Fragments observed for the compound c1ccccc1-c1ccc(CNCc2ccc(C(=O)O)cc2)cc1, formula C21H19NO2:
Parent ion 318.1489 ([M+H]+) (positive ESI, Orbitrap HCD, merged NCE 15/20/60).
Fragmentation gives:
167.0853:100[C13H11+] 152.0616:8[C12H8+] 165.0697:7[C13H9+] 166.0774:3[C13H10+]
